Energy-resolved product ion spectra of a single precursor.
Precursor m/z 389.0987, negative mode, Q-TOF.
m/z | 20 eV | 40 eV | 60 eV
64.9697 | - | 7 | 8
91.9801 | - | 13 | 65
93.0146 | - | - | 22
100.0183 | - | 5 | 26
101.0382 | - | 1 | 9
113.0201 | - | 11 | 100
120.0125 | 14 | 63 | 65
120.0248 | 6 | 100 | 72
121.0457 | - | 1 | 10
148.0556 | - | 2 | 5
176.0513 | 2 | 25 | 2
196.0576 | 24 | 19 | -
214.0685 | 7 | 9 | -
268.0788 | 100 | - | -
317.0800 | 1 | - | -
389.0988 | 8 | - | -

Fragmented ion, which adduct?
[M-H]-
Which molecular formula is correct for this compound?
C16H20F2N2O5S
Structure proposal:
O=C(O)CCN(Cc1cccc(F)c1F)C(=O)CCN1CCCS1(=O)=O
